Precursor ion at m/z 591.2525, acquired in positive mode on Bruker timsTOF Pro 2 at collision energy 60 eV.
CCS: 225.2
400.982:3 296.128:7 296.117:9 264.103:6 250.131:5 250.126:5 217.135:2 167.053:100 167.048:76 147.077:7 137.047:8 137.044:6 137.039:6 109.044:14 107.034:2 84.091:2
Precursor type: [2M+H]+. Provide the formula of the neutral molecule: C15H18FNO4. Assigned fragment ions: 264.103 C14H15FNO3+; 137.047 C7H7NO2+; 109.044 C7H6F+. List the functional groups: carboxylic acid, amide, methoxy, benzene ring, pyrrolidine, aryl fluoride. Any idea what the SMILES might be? Fc1ccc(C(=O)N2CCC(C)(C(=O)O)C2)cc1COC. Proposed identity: 1-[4-fluoro-3-(methoxymethyl)benzoyl]-3-methylpyrrolidine-3-carboxylic acid.
